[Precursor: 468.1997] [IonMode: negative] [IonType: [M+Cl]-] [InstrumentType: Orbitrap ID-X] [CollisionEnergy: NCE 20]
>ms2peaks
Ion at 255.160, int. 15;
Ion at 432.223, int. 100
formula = C25H31N5S
fragments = 432.223 C25H30N5S-
neutral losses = ClH (hydrogen chloride) to 432.223
name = 3-[4-METHYL-2-(4-METHYLPIPERAZIN-1-YL)QUINOLIN-6-YL]-1-[2-(3-METHYLPHENYL)ETHYL]THIOUREA
smiles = Cc1cccc(CCNC(=S)Nc2ccc3nc(N4CCN(C)CC4)cc(C)c3c2)c1
